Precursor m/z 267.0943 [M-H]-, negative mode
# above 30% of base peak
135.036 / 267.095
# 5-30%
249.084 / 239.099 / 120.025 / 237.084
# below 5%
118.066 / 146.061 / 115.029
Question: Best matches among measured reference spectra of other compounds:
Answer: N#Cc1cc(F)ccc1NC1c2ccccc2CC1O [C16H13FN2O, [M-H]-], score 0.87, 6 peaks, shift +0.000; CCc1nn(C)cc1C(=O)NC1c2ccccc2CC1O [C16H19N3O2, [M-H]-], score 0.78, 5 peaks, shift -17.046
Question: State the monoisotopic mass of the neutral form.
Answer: 268.1012
Question: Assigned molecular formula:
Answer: C16H13FN2O
Question: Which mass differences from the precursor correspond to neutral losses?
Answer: H2O (water) to 249.084, CO (carbon monoxide) to 239.099, CH2O (formaldehyde) to 237.084
Question: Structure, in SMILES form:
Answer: c1(F)cccc(NC2c3ccccc3CC2O)c1C#N
Question: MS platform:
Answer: Bruker timsTOF Pro 2
Question: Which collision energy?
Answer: 20 eV
Question: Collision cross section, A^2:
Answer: 160.7
